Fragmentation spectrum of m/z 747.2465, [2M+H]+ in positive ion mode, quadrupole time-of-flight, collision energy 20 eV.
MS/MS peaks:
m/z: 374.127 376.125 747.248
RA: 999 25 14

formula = C19H20ClN3O3
fragments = 374.127 C19H21ClN3O3+
